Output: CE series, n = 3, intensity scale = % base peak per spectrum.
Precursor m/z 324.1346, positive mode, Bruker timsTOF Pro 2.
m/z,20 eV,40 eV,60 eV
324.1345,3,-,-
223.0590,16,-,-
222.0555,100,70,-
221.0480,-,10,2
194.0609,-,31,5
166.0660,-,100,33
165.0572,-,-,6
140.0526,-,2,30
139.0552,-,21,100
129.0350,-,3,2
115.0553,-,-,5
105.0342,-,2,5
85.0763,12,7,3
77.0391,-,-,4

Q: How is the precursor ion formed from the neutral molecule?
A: [M+H]+
Q: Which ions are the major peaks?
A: 222.0555 C14H8NO2+; 194.0609 C13H8NO+; 166.0660 C12H8N+; 85.0763 C4H9N2+
Q: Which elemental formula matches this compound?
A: C18H17N3O3
Q: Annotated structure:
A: NC(=O)CCCNC(=O)c1ccc2noc(-c3ccccc3)c2c1
Q: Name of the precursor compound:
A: 4-[(3-phenyl-2,1-benzoxazol-5-yl)formamido]butanamide
